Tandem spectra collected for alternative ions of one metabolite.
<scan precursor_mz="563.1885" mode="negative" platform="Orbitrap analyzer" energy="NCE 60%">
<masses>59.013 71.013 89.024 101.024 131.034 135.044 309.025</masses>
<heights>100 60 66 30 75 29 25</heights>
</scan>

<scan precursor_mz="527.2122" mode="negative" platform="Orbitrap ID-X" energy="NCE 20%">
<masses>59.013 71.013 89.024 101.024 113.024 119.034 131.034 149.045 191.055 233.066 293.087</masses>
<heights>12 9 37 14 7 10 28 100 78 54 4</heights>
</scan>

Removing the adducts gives 528.2191 from 563.1885 as [M+Cl]-, 528.2195 from 527.2122 as [M-H]-.
Question: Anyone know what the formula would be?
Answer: C25H36O12
Question: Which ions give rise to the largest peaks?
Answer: from the [M-H]- precursor, 233.066 C9H13O7-, 191.055 C7H11O6-, 149.045 C5H9O5-, 131.034 C5H7O4-, 89.024 C3H5O3-
Question: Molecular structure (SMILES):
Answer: C(CCO)(CCC=CC#CC#CC=CCO)OC1OC(CO)C(O)C(O)C1OC1OCC(O)C(O)C1O
Question: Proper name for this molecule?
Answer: Coreoside b
